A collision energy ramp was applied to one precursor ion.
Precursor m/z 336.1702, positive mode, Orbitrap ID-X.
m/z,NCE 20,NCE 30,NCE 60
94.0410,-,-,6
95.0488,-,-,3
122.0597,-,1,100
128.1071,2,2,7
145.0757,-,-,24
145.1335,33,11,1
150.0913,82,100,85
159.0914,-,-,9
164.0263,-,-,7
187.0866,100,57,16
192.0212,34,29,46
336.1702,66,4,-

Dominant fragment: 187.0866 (C11H11N2O+) at low energy, 122.0597 (C7H8NO+) at high energy.
PRECURSOR_TYPE:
[M+H]+
Deduce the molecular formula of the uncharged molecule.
C20H21N3O2
Annotated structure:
CCOc1ccc(N2CC(c3nc4ccc(C)cc4[nH]3)CC2=O)cc1
